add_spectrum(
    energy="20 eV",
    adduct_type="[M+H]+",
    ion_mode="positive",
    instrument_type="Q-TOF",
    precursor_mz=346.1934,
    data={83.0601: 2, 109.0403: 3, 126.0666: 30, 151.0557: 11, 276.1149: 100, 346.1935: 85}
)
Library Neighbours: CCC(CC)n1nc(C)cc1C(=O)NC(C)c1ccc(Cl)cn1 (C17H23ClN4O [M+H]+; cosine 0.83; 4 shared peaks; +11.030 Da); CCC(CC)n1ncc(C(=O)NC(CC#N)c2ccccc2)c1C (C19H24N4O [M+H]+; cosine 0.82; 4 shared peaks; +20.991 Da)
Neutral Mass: 345.1853
Candidate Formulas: C12H24FN9S (+0.5 ppm), C19H24FN3O2 (+2.5 ppm), C13H26F3N3O4 (-4.1 ppm), C14H25ClFN7 (+5.0 ppm), C13H29ClFN3O4 (+8.9 ppm); 39 CHNOPSFCl formulas within 10 ppm
Formula: C19H24FN3O2
Smiles: CCC(CC)n1ncc(C(=O)NC2c3cccc(F)c3OC2C)c1C
